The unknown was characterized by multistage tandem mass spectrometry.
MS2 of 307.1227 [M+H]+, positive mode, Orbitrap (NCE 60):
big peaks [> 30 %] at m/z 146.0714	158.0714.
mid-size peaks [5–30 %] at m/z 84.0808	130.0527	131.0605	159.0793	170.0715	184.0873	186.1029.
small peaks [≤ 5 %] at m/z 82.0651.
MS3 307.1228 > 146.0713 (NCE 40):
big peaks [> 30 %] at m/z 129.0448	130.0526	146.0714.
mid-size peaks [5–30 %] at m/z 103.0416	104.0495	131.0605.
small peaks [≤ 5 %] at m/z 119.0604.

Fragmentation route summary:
C14H19N4O2S+ -(C6H11NO2S)-> C8H8N3+
{"formula": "C14H18N4O2S", "smiles": "CS(=O)(=O)N1CCC(CNc2ncnc3ccccc23)C1"}
